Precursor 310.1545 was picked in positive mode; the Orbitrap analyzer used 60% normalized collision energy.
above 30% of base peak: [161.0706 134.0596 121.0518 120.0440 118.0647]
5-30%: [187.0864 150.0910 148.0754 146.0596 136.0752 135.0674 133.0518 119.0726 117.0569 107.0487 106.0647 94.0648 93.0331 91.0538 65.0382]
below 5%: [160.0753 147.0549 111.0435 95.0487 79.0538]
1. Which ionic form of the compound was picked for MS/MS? [M+H]+
2. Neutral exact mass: 309.1477
3. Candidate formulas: C15H23ClF3N (+0.4 ppm), C10H20F5N3O2 (-1.1 ppm), C18H19N3O2 (-1.6 ppm), C11H19N9S (-3.8 ppm), C11H24FN5S2 (+4.9 ppm); 14 CHNOPSFCl formulas within 5 ppm
4. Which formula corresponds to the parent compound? C18H19N3O2
5. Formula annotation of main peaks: 161.0706 C9H9N2O+, 150.0910 C9H12NO+, 146.0596 C9H8NO+, 134.0596 C8H8NO+, 121.0518 C7H7NO+, 120.0440 C7H6NO+, 118.0647 C8H8N+, 91.0538 C7H7+
6. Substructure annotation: methoxy, aniline nitrogen, benzene ring, piperazine
7. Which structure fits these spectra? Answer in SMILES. COc1ccccc1N1CCN(c2nc3ccccc3o2)CC1
